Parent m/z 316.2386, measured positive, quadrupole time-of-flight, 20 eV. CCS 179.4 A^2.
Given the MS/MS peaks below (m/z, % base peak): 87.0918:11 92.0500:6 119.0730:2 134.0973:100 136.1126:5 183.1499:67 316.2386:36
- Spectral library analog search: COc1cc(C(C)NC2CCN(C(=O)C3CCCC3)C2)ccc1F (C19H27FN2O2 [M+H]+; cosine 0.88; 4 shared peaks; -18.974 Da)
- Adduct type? [M+H]+
- Mass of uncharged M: 315.2311
- Candidate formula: C19H29N3O
- Structure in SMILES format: CCCC(NC1CCN(C(=O)C2CCCC2)C1)c1cccnc1
